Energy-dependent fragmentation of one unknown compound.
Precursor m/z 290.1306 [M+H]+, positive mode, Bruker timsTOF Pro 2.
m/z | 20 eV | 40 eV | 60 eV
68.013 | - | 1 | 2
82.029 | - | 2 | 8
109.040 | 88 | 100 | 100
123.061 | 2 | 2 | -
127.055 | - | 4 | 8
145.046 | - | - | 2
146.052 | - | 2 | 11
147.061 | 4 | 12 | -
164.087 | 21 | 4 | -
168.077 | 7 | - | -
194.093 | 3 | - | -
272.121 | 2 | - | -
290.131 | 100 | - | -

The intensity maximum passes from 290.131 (C15H17FN3O2+) at low energy to 109.040 (C5H5N2O+) at high energy.
1. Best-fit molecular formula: C15H16FN3O2
2. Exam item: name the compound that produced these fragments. 5-(4-fluorophenyl)-1-(5-methyl-1H-pyrazole-4-carbonyl)pyrrolidin-3-ol
3. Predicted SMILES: Cc1[nH]ncc1C(=O)N1CC(O)CC1c1ccc(F)cc1
